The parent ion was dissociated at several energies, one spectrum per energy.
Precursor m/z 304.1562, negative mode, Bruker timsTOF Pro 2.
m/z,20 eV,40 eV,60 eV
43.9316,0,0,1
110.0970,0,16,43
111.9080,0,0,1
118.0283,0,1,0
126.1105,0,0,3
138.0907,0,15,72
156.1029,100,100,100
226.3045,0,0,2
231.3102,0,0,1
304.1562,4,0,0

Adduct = [M-H]-
Formula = C17H23NO4
Smiles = COc1ccc(CC(=O)N2CCCCC2CCC(=O)O)cc1
